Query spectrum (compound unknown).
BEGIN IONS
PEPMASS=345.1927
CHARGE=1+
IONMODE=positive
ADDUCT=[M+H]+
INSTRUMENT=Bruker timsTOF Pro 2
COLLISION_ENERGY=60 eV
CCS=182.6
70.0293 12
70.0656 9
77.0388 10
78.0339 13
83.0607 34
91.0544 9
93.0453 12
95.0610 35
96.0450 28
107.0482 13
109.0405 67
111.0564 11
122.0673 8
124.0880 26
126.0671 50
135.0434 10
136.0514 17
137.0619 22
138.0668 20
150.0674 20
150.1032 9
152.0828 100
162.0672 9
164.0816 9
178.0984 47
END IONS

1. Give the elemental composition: C18H24N4O3
2. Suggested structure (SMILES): c1(OC)ccnc(N2CCN(CCOc3ccccc3OC)CC2)n1
